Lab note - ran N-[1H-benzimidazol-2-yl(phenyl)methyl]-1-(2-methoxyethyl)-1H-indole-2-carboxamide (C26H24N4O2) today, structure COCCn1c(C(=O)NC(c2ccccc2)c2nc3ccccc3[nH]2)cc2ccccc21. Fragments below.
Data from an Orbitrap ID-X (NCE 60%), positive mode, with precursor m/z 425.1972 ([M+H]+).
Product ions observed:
91.0539 42
142.0649 66
159.0413 156
170.0598 296
174.0912 127
202.0861 59
206.0838 90
207.0916 1000
